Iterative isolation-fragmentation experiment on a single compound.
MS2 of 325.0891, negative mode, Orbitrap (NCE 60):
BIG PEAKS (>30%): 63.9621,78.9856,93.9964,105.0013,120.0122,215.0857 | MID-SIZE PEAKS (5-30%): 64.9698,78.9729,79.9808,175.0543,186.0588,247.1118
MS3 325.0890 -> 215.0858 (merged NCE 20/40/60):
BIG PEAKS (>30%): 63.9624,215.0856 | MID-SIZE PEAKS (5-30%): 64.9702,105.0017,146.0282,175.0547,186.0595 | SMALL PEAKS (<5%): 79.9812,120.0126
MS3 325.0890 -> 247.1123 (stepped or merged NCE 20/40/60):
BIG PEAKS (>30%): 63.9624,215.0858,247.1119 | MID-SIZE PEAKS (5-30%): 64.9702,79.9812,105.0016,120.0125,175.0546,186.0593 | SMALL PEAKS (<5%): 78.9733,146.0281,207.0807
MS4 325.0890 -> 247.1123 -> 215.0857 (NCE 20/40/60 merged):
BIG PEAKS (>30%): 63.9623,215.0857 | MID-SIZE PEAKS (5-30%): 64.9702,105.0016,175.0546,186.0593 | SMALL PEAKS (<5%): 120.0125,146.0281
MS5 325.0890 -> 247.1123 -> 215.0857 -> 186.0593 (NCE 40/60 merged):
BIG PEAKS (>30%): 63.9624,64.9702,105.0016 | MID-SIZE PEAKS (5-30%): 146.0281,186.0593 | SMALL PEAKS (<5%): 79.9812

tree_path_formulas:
C11H21N2O5S2- -(C2H6O3S)-> C9H15N2O2S-
C11H21N2O5S2- -(CH2O2S)-> C10H19N2O3S- -(CH4O)-> C9H15N2O2S- -(CH3N)-> C8H12NO2S-
By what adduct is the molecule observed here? [M-H]-. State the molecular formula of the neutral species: C11H22N2O5S2. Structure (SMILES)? COC1(CNS(=O)(=O)C2CC2)CCN(S(C)(=O)=O)CC1.
